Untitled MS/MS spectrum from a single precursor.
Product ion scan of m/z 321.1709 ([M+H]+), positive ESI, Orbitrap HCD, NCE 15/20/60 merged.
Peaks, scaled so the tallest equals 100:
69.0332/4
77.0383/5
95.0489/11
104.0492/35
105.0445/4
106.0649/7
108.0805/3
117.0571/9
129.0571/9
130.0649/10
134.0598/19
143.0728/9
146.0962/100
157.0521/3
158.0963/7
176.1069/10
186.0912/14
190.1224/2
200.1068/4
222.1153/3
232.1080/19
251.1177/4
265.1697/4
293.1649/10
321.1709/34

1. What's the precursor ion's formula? C19H21N4O+
2. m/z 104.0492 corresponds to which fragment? C7H6N+
3. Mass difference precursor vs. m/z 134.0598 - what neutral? C11H13N3
4. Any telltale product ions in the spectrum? 77.0383 = phenyl
5. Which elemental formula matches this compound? C19H20N4O
6. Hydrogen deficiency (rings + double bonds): 12
7. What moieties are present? amide, benzene ring
8. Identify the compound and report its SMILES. CCCc1c(C(=O)N(C)c2ccccc2)nnn1-c1ccccc1
